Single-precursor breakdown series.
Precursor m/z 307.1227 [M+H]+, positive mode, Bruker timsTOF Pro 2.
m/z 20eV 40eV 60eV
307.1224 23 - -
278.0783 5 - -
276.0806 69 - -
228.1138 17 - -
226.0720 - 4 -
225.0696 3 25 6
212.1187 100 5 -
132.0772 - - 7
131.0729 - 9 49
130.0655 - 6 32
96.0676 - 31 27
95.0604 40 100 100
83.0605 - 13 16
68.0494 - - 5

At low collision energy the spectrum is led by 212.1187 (C13H14N3+); at high energy, 95.0604 (C5H7N2+) takes over.
Annotated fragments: 276.0806 C13H14N3O2S+, 225.0696 C10H13N2O2S+, 212.1187 C13H14N3+, 131.0729 C9H9N+, 130.0655 C9H8N+, 95.0604 C5H7N2+, 83.0605 C4H7N2+
Candidate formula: C14H18N4O2S
Putative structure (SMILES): CNS(=O)(=O)c1ccc2c(c1)CCN2Cc1cncn1C
